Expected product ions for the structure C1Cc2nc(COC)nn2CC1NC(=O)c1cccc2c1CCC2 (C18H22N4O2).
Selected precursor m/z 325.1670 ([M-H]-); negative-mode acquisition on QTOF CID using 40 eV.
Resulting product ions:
strong (>30%): 138.067 [C6H8N3O-] 160.078 [C10H10NO-] 164.084 [C8H10N3O-] 325.165 [C18H21N4O2-]
medium (5-30%): 94.040 [C4H4N3-] 117.068 181.114 184.078 [C12H10NO-] 200.111
CCS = 199.8
